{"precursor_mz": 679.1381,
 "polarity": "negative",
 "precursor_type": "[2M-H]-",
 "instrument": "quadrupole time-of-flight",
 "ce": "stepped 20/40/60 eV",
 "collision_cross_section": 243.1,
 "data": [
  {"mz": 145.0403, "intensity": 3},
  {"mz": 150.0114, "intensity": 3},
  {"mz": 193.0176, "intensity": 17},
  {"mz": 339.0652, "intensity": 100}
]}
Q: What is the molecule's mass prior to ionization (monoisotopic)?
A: 340.0727
Q: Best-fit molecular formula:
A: C17H13ClN4O2
Q: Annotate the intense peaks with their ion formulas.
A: 339.0652 C17H12ClN4O2-; 193.0176 C9H6ClN2O-; 150.0114 C8H5ClN-
Q: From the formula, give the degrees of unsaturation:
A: 13
Q: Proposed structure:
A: O=C(NCc1ccc2[nH]c(=O)[nH]c2c1)c1cc2ccc(Cl)cc2[nH]1
